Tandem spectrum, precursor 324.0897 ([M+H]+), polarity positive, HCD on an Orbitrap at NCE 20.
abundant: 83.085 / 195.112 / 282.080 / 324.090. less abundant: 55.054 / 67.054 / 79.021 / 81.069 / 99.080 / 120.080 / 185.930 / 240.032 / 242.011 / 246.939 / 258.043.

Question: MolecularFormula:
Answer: C15H17NO5S
Question: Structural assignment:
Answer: CS(=O)(=O)c1cc(NC(=O)CC2C=CCC2)cc(C(=O)O)c1
